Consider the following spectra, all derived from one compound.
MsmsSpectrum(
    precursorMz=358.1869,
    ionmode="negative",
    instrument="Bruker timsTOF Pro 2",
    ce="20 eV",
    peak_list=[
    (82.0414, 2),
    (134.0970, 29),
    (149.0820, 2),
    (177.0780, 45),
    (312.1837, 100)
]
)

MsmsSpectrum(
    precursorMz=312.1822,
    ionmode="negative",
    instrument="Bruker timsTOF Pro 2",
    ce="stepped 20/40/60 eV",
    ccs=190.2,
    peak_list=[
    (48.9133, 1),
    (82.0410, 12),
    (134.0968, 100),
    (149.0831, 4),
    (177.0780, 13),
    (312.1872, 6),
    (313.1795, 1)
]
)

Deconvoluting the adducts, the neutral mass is 313.1887 from 358.1869 as [M+HCOO]-; 313.1895 from 312.1822 as [M-H]-.
{"formula": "C17H23N5O", "fragments": "from the [M-H]- precursor, 177.0780 C8H9N4O-; 149.0831 C7H9N4-; 134.0968 C9H12N-; 82.0410 C3H4N3-", "smiles": "CCCc1ccc(NC(=O)NC2CCCn3nc(C)nc32)cc1"}
